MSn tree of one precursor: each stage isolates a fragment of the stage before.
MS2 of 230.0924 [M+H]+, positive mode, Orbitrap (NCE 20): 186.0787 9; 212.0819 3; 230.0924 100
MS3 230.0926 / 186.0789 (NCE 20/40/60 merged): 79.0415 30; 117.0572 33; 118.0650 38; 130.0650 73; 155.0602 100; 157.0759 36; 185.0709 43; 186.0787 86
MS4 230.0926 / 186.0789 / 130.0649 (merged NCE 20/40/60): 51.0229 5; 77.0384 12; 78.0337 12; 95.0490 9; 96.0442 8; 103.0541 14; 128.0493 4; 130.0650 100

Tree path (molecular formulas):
C12H12N3O2+, minus CH2NO gives C11H10N2O+
Q: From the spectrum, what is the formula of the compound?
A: C12H11N3O2
Q: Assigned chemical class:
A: Pyridines and derivatives
Q: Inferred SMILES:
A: c1cccc(-c2cc(OC)cc(C=NO)n2)n1
Q: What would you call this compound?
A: (E)-4-Methoxy(2,2'-bipyridine)-6-carboxaldehyde oxime
